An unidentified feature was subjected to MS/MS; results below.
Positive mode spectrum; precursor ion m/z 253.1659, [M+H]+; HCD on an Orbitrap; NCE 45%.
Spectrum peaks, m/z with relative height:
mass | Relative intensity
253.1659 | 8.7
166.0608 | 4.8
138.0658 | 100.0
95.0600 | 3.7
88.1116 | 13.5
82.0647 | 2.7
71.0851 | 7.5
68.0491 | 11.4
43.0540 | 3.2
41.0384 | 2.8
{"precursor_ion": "C12H21N4O2+", "formula": "C12H20N4O2", "groups": "amide", "smiles": "CC(C)CCNC(=O)C1CCn2c(n[nH]c2=O)C1"}
